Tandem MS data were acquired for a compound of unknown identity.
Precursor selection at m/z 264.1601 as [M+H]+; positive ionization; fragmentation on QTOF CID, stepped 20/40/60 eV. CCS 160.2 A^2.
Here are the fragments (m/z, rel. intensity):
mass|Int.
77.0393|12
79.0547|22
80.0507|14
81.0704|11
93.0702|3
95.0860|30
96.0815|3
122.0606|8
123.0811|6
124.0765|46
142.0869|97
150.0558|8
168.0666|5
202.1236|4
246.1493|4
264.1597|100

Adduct [M+H]+ -> M = 264.1601 - 1.0073 = 263.1528 Da
Neutral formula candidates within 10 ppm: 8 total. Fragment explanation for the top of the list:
C15H21NO3 +2.6 ppm, 94%
C9H22N5O2P +6.5 ppm, 88%
C8H18FN7O2 +8.4 ppm, 87%
The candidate C15H21NO3 wins on explained fragment intensity; error +2.6 ppm, RDBE 6.
My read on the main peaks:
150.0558 C8H8NO2+, loss of C7H14O
142.0869 C7H12NO2+, loss of C8H10O
124.0765 C7H10NO+, loss of C8H12O2
122.0606 C7H8NO+, loss of C8H14O2
95.0860 C7H11+, loss of C8H11NO3
81.0704 C6H9+, loss of C9H13NO3
80.0507 C5H6N+, loss of C10H16O3
79.0547 C6H7+, loss of C9H15NO3
77.0393 C6H5+, loss of C9H17NO3
Fragment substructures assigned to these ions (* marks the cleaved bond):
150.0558 *C(=O)C1CC2CCC1N2C(*)=O
142.0869 *N1C2CCC1C(C(=O)O)C2
95.0860 *CC1=CCCCC1
81.0704 *C1=CCCCC1
What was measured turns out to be O=C(O)C1CC2CCC1N2C(=O)CC1=CCCCC1, i.e. C15H21NO3.
